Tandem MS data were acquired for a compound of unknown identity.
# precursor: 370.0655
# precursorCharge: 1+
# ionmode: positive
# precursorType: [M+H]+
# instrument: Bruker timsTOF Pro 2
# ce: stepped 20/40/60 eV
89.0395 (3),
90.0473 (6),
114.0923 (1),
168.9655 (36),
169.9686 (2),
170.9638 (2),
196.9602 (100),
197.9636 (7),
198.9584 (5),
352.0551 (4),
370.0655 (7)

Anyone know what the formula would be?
C16H20BrNO4
Can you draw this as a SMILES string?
Cc1c(Br)cccc1C(=O)N(CCC(=O)O)C1CCOCC1
